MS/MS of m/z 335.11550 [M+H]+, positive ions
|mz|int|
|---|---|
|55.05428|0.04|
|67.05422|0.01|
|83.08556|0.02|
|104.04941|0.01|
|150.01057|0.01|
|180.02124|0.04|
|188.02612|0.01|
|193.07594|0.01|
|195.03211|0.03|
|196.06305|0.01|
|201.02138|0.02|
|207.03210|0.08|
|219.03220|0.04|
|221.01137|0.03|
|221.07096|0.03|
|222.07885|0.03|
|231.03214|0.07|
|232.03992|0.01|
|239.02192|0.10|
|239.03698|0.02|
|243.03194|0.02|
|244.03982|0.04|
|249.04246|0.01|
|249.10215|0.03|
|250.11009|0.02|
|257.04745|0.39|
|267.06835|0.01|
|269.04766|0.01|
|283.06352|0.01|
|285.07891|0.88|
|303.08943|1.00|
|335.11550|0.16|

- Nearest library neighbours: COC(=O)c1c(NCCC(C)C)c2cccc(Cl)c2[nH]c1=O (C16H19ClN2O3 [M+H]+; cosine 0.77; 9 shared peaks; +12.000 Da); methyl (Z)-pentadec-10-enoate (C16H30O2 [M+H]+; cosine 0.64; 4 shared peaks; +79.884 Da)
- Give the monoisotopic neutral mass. 334.1084
- Give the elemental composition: C17H19ClN2O3
- Note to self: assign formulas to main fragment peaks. 303.08943 C16H16ClN2O2+; 285.07891 C16H14ClN2O+; 257.04745 C14H10ClN2O+; 239.02192 C10H8ClN2O3+; 207.03210 C10H8ClN2O+
- Chemotaxonomic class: Quinolones and derivatives
- Substructures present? ester, methoxy, benzene ring, pyridine, aryl chloride
- Which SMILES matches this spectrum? O(C)C(=O)c1c(NC2CCCCC2)c2cccc(Cl)c2[nH]c1=O
- Annotated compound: METHYL 8-CHLORO-4-(CYCLOHEXYLAMINO)-2-OXO-1,2-DIHYDROQUINOLINE-3-CARBOXYLATE
- Instrument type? Orbitrap ID-X, MSn scans merged into one pseudo-MS2
- Which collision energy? NCE 20/30/40/60 merged
